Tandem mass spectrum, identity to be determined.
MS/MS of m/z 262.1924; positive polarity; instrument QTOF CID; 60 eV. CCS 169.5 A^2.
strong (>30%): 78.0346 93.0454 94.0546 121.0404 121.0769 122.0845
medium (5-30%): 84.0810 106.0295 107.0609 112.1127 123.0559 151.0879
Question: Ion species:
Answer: [M+H]+
Question: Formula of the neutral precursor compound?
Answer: C15H23N3O
Question: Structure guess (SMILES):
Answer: CCNc1ccc(C(=O)N2CCCCC2CC)cn1
Question: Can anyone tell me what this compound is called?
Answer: N-ethyl-5-(2-ethylpiperidine-1-carbonyl)pyridin-2-amine
